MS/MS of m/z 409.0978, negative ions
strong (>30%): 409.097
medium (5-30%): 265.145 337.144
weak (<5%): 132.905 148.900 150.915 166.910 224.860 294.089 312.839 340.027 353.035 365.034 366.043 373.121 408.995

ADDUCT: [M-H]-
FORMULA: C22H20Cl2N4
GROUPS: aniline nitrogen, benzene ring, pyridine, imidazole, aryl chloride
SMILES: c1(Nc2nc3ccccc3c3nc(C4CCCCC4)[nH]c23)ccc(Cl)c(Cl)c1
INSTRUMENT: Orbitrap ID-X, MSn scans merged into one pseudo-MS2
COLLISION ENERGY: merged NCE 20/40/60
